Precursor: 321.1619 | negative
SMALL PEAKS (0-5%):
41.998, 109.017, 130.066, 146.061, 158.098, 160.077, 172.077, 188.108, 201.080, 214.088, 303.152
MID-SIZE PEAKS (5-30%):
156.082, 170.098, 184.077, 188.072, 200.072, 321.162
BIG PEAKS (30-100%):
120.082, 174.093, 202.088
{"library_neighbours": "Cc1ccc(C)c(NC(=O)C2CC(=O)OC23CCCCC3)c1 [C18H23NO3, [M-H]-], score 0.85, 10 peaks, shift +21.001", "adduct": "[M-H]-", "formula": "C20H22N2O2", "smiles": "Cc1cccc(C)c1NC(=O)C1CC(=O)N(Cc2ccccc2)C1", "instrument": "Orbitrap ID-X", "collision_energy": "45% (normalized)"}
